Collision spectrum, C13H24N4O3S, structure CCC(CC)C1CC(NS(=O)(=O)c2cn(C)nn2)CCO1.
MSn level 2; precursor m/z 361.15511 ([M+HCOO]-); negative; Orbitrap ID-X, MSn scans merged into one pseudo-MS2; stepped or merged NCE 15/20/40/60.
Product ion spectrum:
<peaks>
44.99773|7
58.02968|8
63.96225|64 <O2S->
64.97007|5 <HO2S->
77.97803|4 <CH2O2S->
123.09282|4
138.12873|7 <C9H16N->
187.05453|27
239.17627|16
257.13273|33
287.14321|15
315.14930|100 <C13H23N4O3S->
</peaks>
